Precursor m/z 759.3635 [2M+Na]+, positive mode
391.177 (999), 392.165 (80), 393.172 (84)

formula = C17H28N4O3S
precursor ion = C34H56N8NaO6S2+
fragments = 391.177 C17H28N4NaO3S+
instrument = Bruker timsTOF Pro 2
collision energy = 40 eV
ccs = 289.6
